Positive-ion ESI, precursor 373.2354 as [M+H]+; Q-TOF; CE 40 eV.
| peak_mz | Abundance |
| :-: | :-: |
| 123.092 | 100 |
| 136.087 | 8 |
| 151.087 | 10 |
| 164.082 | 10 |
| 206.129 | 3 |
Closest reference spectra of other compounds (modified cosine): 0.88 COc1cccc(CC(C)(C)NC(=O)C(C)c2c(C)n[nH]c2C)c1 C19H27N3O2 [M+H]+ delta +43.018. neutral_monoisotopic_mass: 372.2274. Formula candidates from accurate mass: C14H31F3N6S (-0.5 ppm), C19H28N6O2 (+2.0 ppm), C17H33N4O3P (-2.4 ppm), C14H34FN4O4P (-5.5 ppm), C18H35F3O2S (-7.7 ppm); 42 CHNOPSFCl formulas within 10 ppm. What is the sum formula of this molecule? C19H28N6O2. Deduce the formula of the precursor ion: C19H29N6O2+. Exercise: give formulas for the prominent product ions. 206.129 C11H16N3O+, 164.082 C8H10N3O+, 151.087 C8H11N2O+, 136.087 C7H10N3+, 123.092 C7H11N2+. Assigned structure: Cc1nn(C)c(C)c1CC(=O)NC1CCC(=O)NC1c1ccnn1C(C)C.
